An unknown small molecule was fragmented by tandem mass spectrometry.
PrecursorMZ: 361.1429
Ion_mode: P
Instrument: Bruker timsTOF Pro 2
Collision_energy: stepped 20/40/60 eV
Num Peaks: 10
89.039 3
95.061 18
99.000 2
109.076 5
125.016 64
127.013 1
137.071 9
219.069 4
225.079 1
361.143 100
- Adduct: [M+H]+
- Proposed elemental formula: C18H21ClN4O2
- Write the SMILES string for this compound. N1(C(=O)CCc2cncn2C)CCN(Cc2ccc(Cl)cc2)C(=O)C1
- Compound: 1-[(4-chlorophenyl)methyl]-4-[3-(1-methyl-1H-imidazol-5-yl)propanoyl]piperazin-2-one
